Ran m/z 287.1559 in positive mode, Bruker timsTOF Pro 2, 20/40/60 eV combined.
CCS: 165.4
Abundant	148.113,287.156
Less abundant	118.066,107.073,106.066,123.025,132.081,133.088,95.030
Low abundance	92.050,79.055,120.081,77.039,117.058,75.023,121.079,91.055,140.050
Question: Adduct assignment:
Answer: [M+H]+
Question: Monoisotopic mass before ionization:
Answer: 286.1481
Question: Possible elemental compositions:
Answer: C19H23Cl (-0.7 ppm), C17H19FN2O (+1.7 ppm), C11H21F3N2O3 (-6.3 ppm); 21 CHNOPSFCl formulas within 10 ppm
Question: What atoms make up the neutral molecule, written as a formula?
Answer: C17H19FN2O
Question: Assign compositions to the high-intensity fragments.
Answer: 148.113 C10H14N+; 133.088 C9H11N+; 123.025 C7H4FO+; 107.073 C7H9N+; 106.066 C7H8N+; 95.030 C6H4F+; 92.050 C6H6N+; 79.055 C6H7+
Question: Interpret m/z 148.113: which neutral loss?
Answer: C7H6FNO
Question: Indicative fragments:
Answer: 77.039 = phenyl
Question: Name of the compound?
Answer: 2-fluoro-N-[2-methyl-1-(3-methylpyridin-2-yl)propyl]benzamide
Question: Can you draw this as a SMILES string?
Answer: Cc1cccnc1C(NC(=O)c1ccccc1F)C(C)C
